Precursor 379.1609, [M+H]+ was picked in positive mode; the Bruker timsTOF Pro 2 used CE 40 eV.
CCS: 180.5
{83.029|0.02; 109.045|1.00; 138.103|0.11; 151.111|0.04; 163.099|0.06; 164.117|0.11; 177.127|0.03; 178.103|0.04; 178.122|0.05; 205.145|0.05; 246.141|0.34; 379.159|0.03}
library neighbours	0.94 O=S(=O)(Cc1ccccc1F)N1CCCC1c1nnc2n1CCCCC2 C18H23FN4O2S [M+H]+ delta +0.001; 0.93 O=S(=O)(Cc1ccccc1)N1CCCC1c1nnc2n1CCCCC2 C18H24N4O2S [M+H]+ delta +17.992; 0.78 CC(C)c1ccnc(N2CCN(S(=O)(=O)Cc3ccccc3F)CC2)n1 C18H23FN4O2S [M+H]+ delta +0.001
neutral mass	378.1526
candidate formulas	C19H29Cl2FO2 (+2.0 ppm), C18H23FN4O2S (+2.8 ppm), C10H27FN6O4S2 (+4.5 ppm), C17H22F4N2O3 (-8.0 ppm), C12H28ClFN4O4S (+8.6 ppm); 108 CHNOPSFCl formulas within 10 ppm
formula	C18H23FN4O2S
fragments	164.117 C9H14N3+; 138.103 C7H12N3+; 109.045 C7H6F+
diagnostic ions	109.045 = fluorobenzyl
smiles	C1CCCCn2c1nnc2C1CCCN1S(=O)(=O)Cc1ccc(F)cc1
